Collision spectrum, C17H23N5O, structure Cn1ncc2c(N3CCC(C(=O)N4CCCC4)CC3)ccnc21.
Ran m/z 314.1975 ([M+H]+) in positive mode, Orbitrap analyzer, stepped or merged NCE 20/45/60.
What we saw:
Major: 215.1292	243.1241	314.1974. Moderate: 55.0542	98.0599	161.0820	166.1226. Minor: 187.0978.
